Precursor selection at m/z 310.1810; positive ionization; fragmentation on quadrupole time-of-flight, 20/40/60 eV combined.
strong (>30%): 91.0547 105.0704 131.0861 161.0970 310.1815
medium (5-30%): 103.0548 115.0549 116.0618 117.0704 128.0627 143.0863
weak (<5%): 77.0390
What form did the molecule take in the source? [M+H]+. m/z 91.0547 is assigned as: C7H7+. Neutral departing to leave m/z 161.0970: C9H11NO. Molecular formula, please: C20H23NO2. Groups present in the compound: amide; benzene ring. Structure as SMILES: O=C(NCCc1ccccc1)C1(c2ccccc2)CCOCC1.
